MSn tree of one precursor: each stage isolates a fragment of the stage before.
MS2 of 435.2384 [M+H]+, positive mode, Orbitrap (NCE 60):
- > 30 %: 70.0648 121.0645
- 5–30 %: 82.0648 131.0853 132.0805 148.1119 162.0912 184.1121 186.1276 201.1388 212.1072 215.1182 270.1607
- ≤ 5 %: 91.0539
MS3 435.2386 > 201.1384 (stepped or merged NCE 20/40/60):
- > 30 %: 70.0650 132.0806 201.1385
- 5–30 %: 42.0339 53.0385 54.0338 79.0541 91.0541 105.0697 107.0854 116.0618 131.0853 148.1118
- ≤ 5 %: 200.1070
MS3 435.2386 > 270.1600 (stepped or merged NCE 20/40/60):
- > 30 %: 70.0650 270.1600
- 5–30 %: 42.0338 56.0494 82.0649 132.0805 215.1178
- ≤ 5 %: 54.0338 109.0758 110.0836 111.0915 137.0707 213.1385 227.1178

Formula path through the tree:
C25H31N4O3+ -(C12H14N2O3)-> C13H17N2+
C25H31N4O3+ -(C9H11NO2)-> C16H20N3O+
Q: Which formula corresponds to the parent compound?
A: C25H30N4O3
Q: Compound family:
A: Carboxylic acids and derivatives
Q: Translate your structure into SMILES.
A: COc1cccc(CNC(=O)CN2CCC3(CC2)N=C(c2ccc(C)c(C)c2)C(=O)N3)c1
